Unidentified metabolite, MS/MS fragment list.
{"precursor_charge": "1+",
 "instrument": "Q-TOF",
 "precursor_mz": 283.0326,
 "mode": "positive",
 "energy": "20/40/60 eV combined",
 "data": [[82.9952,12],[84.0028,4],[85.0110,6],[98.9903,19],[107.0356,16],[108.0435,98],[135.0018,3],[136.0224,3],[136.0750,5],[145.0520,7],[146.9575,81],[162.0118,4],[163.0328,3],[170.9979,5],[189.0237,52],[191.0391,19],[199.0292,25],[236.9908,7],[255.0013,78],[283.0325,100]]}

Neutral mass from [M+H]+: 283.0326 - 1.0073 = 282.0253 Da.
Against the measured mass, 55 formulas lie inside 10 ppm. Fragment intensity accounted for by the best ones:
C7H11FN4O3S2 -1.2 ppm, 99%
C10H10N4O2S2 +2.9 ppm, 100%
C7H9ClF2N6S -4.5 ppm, 99%
C8H12FN2O4PS +4.9 ppm, 100%
Candidate C10H10N4O2S2 preferred (+2.9 ppm, RDBE 8); candidates such as C8H12FN2O4PS achieve the same coverage only with more heteroatom kinds.
Explaining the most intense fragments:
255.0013 C8H7N4O2S2+, loss of ethylene (C2H4)
236.9908 C8H5N4OS2+, loss of C2H6O
199.0292 C6H7N4O2S+, loss of C4H4S
170.9979 C4H3N4O2S+, loss of C6H8S
146.9575 C4H3O2S2+, loss of C6H8N4
107.0356 C4H3N4+, loss of C6H8O2S2
85.0110 C4H5S+, loss of C6H6N4O2S
84.0028 C4H4S+, loss of C6H7N4O2S
82.9952 C4H3S+, loss of C6H8N4O2S
Putative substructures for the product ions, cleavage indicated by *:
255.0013 *n1ncc(C#N)c1NS(=O)(=O)c1cccs1
199.0292 *S(=O)(=O)Nc1c(C#N)cnn1CC
170.9979 *n1ncc(C#N)c1NS(*)(=O)=O
146.9575 *S(=O)(=O)c1cccs1
The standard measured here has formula C10H10N4O2S2 and structure CCn1ncc(C#N)c1NS(=O)(=O)c1cccs1.
